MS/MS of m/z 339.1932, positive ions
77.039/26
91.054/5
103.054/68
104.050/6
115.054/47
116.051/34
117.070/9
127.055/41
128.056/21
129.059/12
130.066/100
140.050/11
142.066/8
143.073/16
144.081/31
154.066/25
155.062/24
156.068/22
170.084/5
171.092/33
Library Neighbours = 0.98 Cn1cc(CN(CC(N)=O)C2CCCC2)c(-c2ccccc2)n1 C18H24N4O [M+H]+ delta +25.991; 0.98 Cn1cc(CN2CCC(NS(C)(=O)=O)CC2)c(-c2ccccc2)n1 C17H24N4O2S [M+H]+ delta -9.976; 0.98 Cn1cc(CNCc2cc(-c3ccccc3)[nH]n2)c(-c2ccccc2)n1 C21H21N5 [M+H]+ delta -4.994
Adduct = [M+H]+
Candidate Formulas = C18H22N6O (+1.2 ppm), C18H30N2S2 (+2.6 ppm), C17H27ClN4O (-4.2 ppm), C17H26N2O5 (+5.2 ppm), C13H28FN4O3P (-7.0 ppm); 36 CHNOPSFCl formulas within 10 ppm
Formula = C18H22N6O
Fragments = 171.092 C11H11N2+, 170.084 C11H10N2+, 156.068 C10H8N2+, 155.062 C10H7N2+, 154.066 C11H8N+, 142.066 C10H8N+, 140.050 C10H6N+, 77.039 C6H5+
Smiles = COC1CN(Cc2cn(C)nc2-c2ccccc2)CC1c1c[nH]nn1
Instrument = Bruker timsTOF Pro 2
Collision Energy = 60 eV
Ccs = 178.2
